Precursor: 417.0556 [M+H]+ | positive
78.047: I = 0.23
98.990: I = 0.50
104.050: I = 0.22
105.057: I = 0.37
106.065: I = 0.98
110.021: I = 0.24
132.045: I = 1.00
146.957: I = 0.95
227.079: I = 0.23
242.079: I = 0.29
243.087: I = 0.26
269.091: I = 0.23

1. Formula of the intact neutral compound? C17H15F3N2O3S2
2. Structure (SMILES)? C#CCN(CC(F)(F)F)C(=O)Cc1ccc(NS(=O)(=O)c2cccs2)cc1
3. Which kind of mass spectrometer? Bruker timsTOF Pro 2
4. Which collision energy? 60 eV
5. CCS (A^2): 196.0
